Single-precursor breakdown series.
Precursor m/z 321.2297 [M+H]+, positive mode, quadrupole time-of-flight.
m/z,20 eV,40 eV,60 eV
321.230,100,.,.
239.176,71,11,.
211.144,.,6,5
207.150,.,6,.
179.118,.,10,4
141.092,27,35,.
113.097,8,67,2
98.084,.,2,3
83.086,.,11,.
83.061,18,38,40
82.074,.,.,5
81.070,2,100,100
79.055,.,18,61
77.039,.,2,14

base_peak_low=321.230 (C17H29N4O2+); base_peak_high=81.070 (C6H9+)
Question: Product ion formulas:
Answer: 239.176 C13H23N2O2+, 141.092 C8H13O2+, 113.097 C7H13O+, 83.086 C6H11+, 83.061 C4H7N2+, 81.070 C6H9+, 79.055 C6H7+, 77.039 C6H5+
Question: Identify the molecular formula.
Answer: C17H28N4O2
Question: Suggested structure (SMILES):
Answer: COCCC1(C(=O)N2CCN(C)C(c3nccn3C)C2)CCC1
